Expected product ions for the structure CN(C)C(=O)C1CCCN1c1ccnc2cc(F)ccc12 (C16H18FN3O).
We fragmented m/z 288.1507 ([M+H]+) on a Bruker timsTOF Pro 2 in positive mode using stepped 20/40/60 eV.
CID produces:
288.151 100 C16H19FN3O+
216.105 5 C13H13FN2+
215.098 6 C13H12FN2+
189.083 6 C11H10FN2+
187.067 75 C11H8FN2+
186.062 4
175.067 9 C10H8FN2+
174.066 6
161.064 42
147.048 17 C9H6FN+
120.038 2
